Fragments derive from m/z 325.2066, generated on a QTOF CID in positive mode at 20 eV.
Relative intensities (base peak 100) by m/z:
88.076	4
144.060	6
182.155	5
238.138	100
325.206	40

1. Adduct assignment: [M+H]+
2. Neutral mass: 324.1984
3. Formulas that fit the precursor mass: C11H23F3N8 (-1.4 ppm), C16H28N4OS (+2.9 ppm), C15H32O5S (+7.0 ppm); 22 CHNOPSFCl formulas within 10 ppm
4. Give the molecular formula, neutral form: C16H28N4OS
5. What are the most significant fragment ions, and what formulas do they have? 238.138 C12H20N3S+; 182.155 C11H20NO+; 144.060 C5H10N3S+
6. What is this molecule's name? N-{[1-(morpholin-4-yl)cyclohexyl]methyl}-3-(propan-2-yl)-1,2,4-thiadiazol-5-amine
7. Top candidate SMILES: CC(C)c1nsc(NCC2(N3CCOCC3)CCCCC2)n1
